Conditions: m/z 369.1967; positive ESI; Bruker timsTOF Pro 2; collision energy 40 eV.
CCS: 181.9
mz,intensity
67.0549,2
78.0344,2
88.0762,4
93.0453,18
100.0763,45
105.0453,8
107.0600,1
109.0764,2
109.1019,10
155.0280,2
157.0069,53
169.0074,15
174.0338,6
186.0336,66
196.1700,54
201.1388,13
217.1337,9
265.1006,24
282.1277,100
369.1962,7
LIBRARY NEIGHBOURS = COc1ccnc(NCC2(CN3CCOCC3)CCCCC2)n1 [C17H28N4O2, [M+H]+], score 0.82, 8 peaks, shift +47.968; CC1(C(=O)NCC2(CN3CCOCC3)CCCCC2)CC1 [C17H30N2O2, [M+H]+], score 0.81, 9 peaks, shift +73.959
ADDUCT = [M+H]+
FORMULA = C17H28N4O3S
NEUTRAL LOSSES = C4H9NO (morpholine) to 282.1277
DIAGNOSTIC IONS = 100.0763 = methylene-morpholinium
GROUPS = tertiary amine, sulfonamide, pyridine, morpholine
SMILES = S(N)(=O)(=O)c1cccnc1NCC1(CN2CCOCC2)CCCCC1
